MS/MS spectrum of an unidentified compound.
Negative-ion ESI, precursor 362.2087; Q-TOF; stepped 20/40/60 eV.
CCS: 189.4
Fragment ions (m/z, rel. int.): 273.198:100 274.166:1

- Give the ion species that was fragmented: [M+HCOO]-
- Molecular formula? C18H27N3O2
- Identify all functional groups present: amide, urea, benzene ring, piperidine
- Predicted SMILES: Cc1ccccc1C(C)(C)CNC(=O)C1CCCN(C(N)=O)C1
